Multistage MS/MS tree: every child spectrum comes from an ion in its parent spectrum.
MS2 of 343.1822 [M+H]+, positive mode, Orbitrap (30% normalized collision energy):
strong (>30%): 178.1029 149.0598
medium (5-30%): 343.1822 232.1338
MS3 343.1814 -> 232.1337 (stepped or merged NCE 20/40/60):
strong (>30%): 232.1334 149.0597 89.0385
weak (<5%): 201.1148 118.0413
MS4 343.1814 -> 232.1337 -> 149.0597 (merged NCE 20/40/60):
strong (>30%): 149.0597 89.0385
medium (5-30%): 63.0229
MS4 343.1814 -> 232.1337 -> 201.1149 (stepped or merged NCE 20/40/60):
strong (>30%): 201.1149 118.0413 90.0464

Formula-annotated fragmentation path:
C20H24FN2O2+ -(C6H6FN)-> C14H18NO2+ -(C5H9N)-> C9H9O2+
C20H24FN2O2+ -(C6H6FN)-> C14H18NO2+ -(CH3O)-> C13H15NO+
formula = C20H23FN2O2
smiles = COCc1ccc(C(=O)NC2CCCN(c3ccccc3F)C2)cc1
